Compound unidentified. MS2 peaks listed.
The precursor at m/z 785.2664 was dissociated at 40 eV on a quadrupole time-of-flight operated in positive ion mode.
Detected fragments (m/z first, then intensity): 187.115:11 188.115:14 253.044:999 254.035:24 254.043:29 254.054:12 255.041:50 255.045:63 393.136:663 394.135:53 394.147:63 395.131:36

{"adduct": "[2M+H]+", "formula": "C21H20N4O2S", "smiles": "O=C1NCC2C1CCCN2C(=O)c1cn(-c2ccccc2)nc1-c1cccs1"}
